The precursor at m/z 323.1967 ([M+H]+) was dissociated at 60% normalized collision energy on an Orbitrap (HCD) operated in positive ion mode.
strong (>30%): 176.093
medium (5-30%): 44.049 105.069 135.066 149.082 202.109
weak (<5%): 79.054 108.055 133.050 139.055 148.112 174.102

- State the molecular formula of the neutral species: C18H22N6
- Identify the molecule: 9-methyl-6-[4-(2-phenylethyl)piperazin-1-yl]-9H-purine
- Give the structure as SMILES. Cn1cnc2c(N3CCN(CCc4ccccc4)CC3)ncnc21
